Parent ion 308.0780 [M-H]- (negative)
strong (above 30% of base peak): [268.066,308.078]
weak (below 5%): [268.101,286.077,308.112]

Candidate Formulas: C10H11F4N5O2 (+1.3 ppm), C13H13F2N5S (-2.3 ppm), C9H16ClN5O5 (+4.1 ppm), C9H16ClF4N3O2 (-4.7 ppm), C13H10F3N5O (+5.0 ppm); 23 CHNOPSFCl formulas within 5 ppm
Formula: C13H13F2N5S
Fragments: 268.066 C13H10N5S-
Groups: thiophene, pyrazole, pyrimidine
Smiles: CCc1cc2c(Nc3cnn(C)c3C(F)F)ncnc2s1
Instrument: Orbitrap ID-X
Collision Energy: 20% (normalized)
